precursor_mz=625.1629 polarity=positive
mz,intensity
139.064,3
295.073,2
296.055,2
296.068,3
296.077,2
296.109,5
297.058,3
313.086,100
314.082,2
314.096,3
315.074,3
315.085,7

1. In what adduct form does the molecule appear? [2M+H]+
2. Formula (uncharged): C13H16N2O5S
3. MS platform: Bruker timsTOF Pro 2
4. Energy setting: 20 eV
5. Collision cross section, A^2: 225.3
